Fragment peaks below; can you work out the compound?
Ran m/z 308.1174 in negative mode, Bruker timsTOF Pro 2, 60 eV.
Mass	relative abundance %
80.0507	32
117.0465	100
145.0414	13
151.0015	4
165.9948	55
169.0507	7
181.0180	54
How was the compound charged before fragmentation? [M-H]-
Monoisotopic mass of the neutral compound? 309.1244
Ion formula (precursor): C15H19ClN3O2-
Main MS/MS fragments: 181.0180 C8H6ClN2O-; 145.0414 C8H5N2O-; 117.0465 C7H5N2-; 80.0507 C5H6N-
Q: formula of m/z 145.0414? C8H5N2O-
Which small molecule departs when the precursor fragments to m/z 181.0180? C7H13NO
Deduce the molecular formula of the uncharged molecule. C15H20ClN3O2
Degrees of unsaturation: 7
What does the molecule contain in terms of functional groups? amide; lactam; aniline nitrogen; benzene ring; aryl chloride
What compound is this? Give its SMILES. N1C(=O)CCCCC1C(=O)Nc1cccc(Cl)c1N(C)C
